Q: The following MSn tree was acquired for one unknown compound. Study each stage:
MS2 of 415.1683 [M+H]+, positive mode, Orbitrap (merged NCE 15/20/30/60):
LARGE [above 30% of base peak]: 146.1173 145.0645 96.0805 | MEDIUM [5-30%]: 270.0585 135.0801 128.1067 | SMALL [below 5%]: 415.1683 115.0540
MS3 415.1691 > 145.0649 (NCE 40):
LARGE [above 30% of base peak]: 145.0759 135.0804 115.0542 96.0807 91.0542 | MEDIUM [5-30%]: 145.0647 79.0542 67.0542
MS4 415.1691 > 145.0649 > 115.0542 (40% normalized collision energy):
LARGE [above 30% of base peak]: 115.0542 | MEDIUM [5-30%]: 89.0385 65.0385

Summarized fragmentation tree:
C22H27N2O4S+ -(C12H18N2O3S)-> C10H9O+ -(CH2O)-> C9H7+
Q: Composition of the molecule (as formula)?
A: C22H26N2O4S
Q: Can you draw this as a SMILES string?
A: COCC1(O)CCN(C(=O)c2ccsc2NC(=O)c2ccc3c(c2)CCC3)CC1
